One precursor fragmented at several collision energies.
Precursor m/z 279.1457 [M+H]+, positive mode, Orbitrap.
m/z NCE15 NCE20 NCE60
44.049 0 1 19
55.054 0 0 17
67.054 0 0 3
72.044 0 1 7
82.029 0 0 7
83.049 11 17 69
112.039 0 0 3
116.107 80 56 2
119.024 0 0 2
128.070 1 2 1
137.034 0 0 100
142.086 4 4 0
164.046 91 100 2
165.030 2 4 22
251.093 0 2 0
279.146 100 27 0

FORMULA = C13H18N4O3
SMILES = CN(CC1CCOC1)C(=O)Nc1cccc(C(N)=O)n1
